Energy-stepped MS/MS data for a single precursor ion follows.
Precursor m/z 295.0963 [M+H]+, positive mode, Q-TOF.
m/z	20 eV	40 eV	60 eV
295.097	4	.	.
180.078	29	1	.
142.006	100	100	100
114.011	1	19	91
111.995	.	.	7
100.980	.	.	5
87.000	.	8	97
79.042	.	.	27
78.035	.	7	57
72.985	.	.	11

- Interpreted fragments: 142.006 C6H5ClNO+, 114.011 C5H5ClN+, 79.042 C5H5N+, 78.035 C5H4N+
- So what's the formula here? C13H15ClN4O2
- What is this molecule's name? 5-[1-(4-chloro-1-methyl-1H-pyrrole-2-carbonyl)pyrrolidin-3-yl]-3-methyl-1,2,4-oxadiazole
- 2D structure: Cc1noc(C2CCN(C(=O)c3cc(Cl)cn3C)C2)n1
